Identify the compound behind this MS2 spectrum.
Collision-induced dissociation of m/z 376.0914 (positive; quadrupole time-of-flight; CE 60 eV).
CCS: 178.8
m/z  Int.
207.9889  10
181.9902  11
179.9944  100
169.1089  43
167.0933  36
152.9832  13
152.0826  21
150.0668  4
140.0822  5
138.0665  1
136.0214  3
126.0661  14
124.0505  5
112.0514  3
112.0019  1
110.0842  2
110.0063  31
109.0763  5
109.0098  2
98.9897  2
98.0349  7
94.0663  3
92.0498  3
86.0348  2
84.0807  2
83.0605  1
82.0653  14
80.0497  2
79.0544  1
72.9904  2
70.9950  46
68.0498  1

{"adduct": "[M+H]+", "formula": "C16H17N5O2S2", "groups": "amide, piperidine, thiophene, thiazole", "smiles": "O=C(Cc1csc(-c2cccs2)n1)N1CCC(c2nc(=O)[nH][nH]2)CC1", "name": "5-(1-{2-[2-(thiophen-2-yl)-1,3-thiazol-4-yl]acetyl}piperidin-4-yl)-2,3-dihydro-1H-1,2,4-triazol-3-one"}
